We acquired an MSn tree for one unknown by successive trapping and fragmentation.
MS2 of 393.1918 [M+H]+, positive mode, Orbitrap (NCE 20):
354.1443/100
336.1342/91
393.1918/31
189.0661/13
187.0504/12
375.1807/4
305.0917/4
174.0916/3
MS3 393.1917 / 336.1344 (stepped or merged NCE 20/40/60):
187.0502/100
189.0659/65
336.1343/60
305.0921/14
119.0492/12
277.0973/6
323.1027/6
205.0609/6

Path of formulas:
C22H25N4O3+, minus C3H7N gives C19H18N3O3+
Formula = C22H24N4O3
Smiles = CN(Cc1ccc(C(=O)NC2CC2)cc1)C(=O)c1cccc(N2CCNC2=O)c1
